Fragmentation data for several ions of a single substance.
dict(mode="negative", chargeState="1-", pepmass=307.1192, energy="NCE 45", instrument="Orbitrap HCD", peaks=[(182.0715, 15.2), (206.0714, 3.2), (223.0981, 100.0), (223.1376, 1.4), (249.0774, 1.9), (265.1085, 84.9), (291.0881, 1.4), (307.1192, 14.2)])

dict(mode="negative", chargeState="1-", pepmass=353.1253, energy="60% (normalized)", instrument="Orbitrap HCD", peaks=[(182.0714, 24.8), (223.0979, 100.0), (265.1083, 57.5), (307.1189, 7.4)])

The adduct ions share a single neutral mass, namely 308.1265 from 307.1192 as [M-H]-; 308.1271 from 353.1253 as [M+HCOO]-.
FORMULA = C17H16N4O2
FRAGMENTS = from the [M-H]- precursor, 265.1085 C15H13N4O-, 223.0981 C13H11N4-, 206.0714 C13H8N3-
SMILES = c1c(NC(C)=O)cc(-c2nc3ccccc3[nH]2)cc1NC(C)=O
